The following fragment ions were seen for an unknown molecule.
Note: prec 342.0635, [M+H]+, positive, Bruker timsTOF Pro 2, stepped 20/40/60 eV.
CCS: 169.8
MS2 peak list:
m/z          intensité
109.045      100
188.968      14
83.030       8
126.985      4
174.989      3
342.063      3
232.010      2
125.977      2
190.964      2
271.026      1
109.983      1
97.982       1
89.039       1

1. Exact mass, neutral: 341.0556
2. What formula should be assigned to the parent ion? C15H17FNO3S2+
3. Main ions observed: 188.968 C6H5O3S2+; 109.045 C7H6F+
4. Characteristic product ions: 109.045 = fluorobenzyl
5. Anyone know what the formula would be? C15H16FNO3S2
6. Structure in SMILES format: N(CC)(Cc1cccc(F)c1)C(=O)c1sccc1S(C)(=O)=O
